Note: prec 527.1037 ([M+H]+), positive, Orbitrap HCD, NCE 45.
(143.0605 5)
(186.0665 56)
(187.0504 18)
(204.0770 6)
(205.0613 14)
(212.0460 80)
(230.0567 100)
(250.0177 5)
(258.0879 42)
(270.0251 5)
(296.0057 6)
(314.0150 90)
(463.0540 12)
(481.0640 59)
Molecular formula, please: C24H17ClF2N6O4. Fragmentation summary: 481.0640 C22H12ClF2N6O3+; 250.0177 C11H6ClFN3O+; 212.0460 C11H6N3O2+; 204.0770 C10H10N3O2+; 186.0665 C10H8N3O+. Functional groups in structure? ester; amide; benzene ring; furan; pyrazole; pyrimidine. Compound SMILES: O(CC)C(=O)c1cnn(-c2ccccc2)c1NC(=O)c1cc2nc(-c3ccco3)cc(C(F)(F)Cl)n2n1. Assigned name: Mycro3.
